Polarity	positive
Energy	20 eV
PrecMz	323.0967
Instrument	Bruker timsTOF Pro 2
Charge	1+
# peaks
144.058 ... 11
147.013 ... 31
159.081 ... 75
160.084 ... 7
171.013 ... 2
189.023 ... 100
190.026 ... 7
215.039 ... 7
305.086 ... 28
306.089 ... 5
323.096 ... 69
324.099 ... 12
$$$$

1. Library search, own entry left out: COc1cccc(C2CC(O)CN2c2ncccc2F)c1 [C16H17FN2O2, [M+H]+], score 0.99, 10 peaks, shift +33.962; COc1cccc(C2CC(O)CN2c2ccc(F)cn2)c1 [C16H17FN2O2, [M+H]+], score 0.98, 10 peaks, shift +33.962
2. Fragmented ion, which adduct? [M+H]+
3. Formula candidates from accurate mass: C14H21ClFO3P (-2.1 ppm), C16H16ClFN2O2 (+3.1 ppm), C10H15FN4O7 (-9.5 ppm); 72 CHNOPSFCl formulas within 10 ppm
4. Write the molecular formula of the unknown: C16H16ClFN2O2
5. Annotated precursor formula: C16H17ClFN2O2+
6. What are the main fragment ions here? 305.086 C16H15ClFN2O+, 215.039 C9H9ClFN2O+, 189.023 C7H7ClFN2O+, 147.013 C5H5ClFN2+
7. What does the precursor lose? H2O (water) to 305.086
8. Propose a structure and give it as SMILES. COc1cccc(C2CC(O)CN2c2ncc(Cl)cc2F)c1
